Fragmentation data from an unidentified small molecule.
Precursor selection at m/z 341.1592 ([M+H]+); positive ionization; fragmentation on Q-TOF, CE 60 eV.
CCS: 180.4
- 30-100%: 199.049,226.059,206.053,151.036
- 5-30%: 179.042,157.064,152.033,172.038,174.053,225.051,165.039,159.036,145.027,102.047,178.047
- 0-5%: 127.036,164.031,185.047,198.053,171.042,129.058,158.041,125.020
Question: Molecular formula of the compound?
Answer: C16H19F3N4O
Question: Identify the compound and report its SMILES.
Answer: c1(C(F)(F)F)cccc(C(NC(=O)C(C)C(C)C)c2nnc[nH]2)c1
